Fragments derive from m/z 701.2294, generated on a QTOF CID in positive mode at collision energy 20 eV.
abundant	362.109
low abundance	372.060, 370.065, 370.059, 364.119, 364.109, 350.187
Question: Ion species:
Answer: [2M+Na]+
Question: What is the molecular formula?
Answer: C16H16F3N3O2
Question: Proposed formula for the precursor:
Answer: C32H32F6N6NaO4+
